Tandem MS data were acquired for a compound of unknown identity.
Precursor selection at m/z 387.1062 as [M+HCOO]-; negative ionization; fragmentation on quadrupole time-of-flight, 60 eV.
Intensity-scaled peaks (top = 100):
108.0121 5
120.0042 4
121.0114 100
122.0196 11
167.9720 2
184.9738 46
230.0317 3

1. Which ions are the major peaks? 184.9738 C7H5O2S2-; 122.0196 C7H6S-; 121.0114 C7H5S-; 120.0042 C7H4S-; 108.0121 C2H6NO2S-
2. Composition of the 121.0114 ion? C7H5S-
3. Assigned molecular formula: C15H22N2O3S2
4. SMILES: CN(C)S(=O)(=O)c1cccc(CSC(C)C(=O)NC2CC2)c1
